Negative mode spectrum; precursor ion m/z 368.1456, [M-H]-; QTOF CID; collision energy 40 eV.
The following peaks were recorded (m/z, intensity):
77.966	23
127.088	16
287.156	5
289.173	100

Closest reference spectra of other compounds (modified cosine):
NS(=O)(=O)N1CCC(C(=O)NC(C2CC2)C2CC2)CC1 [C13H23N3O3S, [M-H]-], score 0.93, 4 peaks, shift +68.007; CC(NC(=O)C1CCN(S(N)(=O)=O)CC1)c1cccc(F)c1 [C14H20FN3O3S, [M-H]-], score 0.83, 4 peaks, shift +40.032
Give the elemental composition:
C17H24FN3O3S
Annotate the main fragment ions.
289.173 C17H22FN2O-; 287.156 C17H20FN2O-; 127.088 C6H11N2O-; 77.966 NO2S-
What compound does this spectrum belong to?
N-[3-(4-fluorophenyl)cyclopentyl]-1-sulfamoylpiperidine-4-carboxamide
Proposed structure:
NS(=O)(=O)N1CCC(C(=O)NC2CCC(c3ccc(F)cc3)C2)CC1
